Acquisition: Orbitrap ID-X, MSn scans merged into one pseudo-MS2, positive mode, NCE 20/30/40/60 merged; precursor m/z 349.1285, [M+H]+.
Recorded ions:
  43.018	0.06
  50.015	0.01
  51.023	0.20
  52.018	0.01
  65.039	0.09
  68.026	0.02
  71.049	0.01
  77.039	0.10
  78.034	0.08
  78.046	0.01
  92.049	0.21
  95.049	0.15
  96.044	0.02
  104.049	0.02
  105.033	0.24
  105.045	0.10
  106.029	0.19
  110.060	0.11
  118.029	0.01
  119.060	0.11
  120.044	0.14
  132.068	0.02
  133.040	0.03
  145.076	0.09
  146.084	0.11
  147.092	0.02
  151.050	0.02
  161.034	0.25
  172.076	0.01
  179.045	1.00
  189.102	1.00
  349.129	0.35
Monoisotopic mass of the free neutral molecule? 348.1222. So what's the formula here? C19H16N4O3. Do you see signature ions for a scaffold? 77.039 = phenyl. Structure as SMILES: Cc1nc(-c2cccc(NC(=O)c3cc(-c4ccco4)[nH]n3)c2)oc1C.
